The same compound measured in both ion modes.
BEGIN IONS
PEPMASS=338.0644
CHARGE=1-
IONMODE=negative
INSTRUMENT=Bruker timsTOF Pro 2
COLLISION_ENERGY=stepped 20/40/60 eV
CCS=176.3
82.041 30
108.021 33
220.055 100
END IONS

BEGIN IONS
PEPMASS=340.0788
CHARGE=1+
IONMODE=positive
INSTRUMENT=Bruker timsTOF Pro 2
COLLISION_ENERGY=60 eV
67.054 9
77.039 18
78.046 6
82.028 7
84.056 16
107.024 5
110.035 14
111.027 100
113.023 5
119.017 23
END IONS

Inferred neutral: 339.0717 from 338.0644 as [M-H]-; 339.0715 from 340.0788 as [M+H]+
Elemental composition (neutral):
C14H17N3O3S2
Interpreted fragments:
from the [M-H]- precursor, 220.055 C10H10N3OS-, 108.021 C4H2N3O-, 82.041 C3H4N3-
Which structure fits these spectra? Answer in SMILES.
CC(C(=O)Nc1ccnn1C1CCS(=O)(=O)C1)c1cccs1
